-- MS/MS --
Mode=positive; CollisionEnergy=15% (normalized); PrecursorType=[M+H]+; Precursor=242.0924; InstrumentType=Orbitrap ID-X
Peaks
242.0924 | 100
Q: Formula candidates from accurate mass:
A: C13H11N3O2 (0.0 ppm), C5H13ClFN7O (-1.2 ppm), C8H12ClN7 (+3.5 ppm), C8H14F3N3S (-3.9 ppm), C10H12FN3O3 (-4.8 ppm); 7 CHNOPSFCl formulas within 5 ppm
Q: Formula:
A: C13H11N3O2
Q: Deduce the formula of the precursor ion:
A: C13H12N3O2+
